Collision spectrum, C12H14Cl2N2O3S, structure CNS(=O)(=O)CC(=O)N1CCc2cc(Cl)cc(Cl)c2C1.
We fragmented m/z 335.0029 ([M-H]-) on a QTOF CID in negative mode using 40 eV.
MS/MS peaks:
- S (above 30% of base peak): 108.0126	92.9888
- M (5-30%): 78.9855	93.9973
- W (below 5%): 63.9617	197.9844	64.9698	191.0131
